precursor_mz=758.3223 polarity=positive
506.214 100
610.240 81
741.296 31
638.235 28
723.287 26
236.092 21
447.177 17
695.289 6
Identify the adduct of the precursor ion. [M+NH4]+. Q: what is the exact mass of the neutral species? 740.2914. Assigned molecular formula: C37H48N4O8S2. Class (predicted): Carboxylic acids and derivatives / Amino acids, peptides, and analogues. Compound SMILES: CCCCC1(CCCC)CN(c2ccccc2)c2cc(SC)c(OCC(=O)NC(C(=O)NC(CC)C(=O)O)c3ccc(O)cc3)cc2S(=O)(=O)N1. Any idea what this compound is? Odevixibat. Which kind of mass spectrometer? Orbitrap ID-X. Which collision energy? NCE 15%.
